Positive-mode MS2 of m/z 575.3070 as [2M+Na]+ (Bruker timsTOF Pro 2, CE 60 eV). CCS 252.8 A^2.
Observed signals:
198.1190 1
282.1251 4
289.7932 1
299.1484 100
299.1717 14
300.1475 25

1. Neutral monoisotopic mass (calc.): 276.1586
2. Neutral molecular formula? C14H20N4O2
